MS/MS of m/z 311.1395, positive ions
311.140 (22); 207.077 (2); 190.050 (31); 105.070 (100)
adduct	[M+H]+
formula	C18H18N2O3
fragments	190.050 C10H8NO3+; 105.070 C8H9+
groups	amide, carbamate, benzene ring
smiles	Cc1ccc(CNC(=O)c2ccc(N3CCOC3=O)cc2)cc1
instrument	Bruker timsTOF Pro 2
collision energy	20 eV
ccs	180.6
